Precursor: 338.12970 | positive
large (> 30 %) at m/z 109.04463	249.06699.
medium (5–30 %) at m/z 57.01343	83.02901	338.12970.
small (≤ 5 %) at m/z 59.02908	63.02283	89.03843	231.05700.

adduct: [M+H]+
neutral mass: 337.1227
formula: C19H16FN3O2
fragments: 109.04463 C7H6F+
smiles: c1cc(Cn2nc(C(=O)N(C)c3ccccc3)ccc2=O)ccc1F
instrument: Orbitrap ID-X, MSn scans merged into one pseudo-MS2
collision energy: NCE 20/30/40/60 merged
